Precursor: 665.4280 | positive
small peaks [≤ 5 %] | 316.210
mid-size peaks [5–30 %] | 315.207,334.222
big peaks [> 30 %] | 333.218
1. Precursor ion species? [2M+H]+
2. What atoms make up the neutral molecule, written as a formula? C19H28N2O3
3. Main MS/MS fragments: 333.218 C19H29N2O3+, 315.207 C19H27N2O2+
4. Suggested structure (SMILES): C(=O)(NCCC1(O)CCC1)c1ccc(NC(=O)CC(C)C)c(C)c1
5. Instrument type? Bruker timsTOF Pro 2
6. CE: 20 eV
7. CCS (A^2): 257.5
